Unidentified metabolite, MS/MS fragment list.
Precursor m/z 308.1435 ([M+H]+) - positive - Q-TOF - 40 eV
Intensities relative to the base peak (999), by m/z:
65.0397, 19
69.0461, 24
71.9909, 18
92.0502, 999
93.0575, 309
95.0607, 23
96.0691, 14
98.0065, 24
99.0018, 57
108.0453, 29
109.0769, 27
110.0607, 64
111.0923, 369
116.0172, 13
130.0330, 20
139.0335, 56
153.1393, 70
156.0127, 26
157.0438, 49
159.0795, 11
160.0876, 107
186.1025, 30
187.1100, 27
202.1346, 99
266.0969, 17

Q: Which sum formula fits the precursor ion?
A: C15H22N3O2S+
Q: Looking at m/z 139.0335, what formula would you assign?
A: C6H7N2S+
Q: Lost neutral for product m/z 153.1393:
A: C6H5NO2S
Q: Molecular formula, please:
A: C15H21N3O2S
Q: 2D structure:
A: CC(C)c1cnc(S(=O)(=O)Cc2ccccn2)n1C(C)C
Q: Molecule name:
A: 2-({[1,5-bis(propan-2-yl)-1H-imidazol-2-yl]sulfonyl}methyl)pyridine
